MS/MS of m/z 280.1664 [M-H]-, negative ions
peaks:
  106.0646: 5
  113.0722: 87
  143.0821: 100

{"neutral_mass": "281.1739", "candidate_formulas": "C12H25F2N3S (-0.2 ppm), C14H23N3O3 (-0.9 ppm), C12H22F3N3O (+7.8 ppm); 11 CHNOPSFCl formulas within 10 ppm", "formula": "C14H23N3O3", "fragments": "143.0821 C6H11N2O2-, 113.0722 C5H9N2O-, 106.0646 C7H8N-", "groups": "amide; secondary amine; morpholine", "smiles": "CCc1noc(CC)c1CNC(=O)C1NCCOC1C", "name": "(2R,3S)-N-[(3,5-diethyl-1,2-oxazol-4-yl)methyl]-2-methylmorpholine-3-carboxamide", "instrument": "Bruker timsTOF Pro 2", "collision_energy": "40 eV", "ccs": "169.0"}
